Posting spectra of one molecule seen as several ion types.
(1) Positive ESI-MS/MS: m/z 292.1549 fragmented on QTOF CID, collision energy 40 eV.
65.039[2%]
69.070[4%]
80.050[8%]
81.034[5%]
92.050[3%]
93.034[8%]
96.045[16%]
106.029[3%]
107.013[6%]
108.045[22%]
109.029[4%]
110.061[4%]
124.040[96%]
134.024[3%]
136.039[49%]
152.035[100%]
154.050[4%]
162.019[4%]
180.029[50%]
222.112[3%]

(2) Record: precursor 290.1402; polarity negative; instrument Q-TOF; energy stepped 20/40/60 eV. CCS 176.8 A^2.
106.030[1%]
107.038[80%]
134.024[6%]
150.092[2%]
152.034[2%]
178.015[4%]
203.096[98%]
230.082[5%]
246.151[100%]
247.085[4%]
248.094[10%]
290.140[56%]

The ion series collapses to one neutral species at 291.1476 from 292.1549 as [M+H]+, 291.1475 from 290.1402 as [M-H]-.
Anyone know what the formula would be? C16H21NO4. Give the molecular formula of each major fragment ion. from the [M+H]+ precursor, 180.029 C8H6NO4+; 152.035 C7H6NO3+; 136.039 C7H6NO2+; 124.040 C6H6NO2+; 108.045 C6H6NO+. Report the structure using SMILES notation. CC(C)Oc1ccc(C(=O)O)cc1NC(=O)C(C)C1CC1.
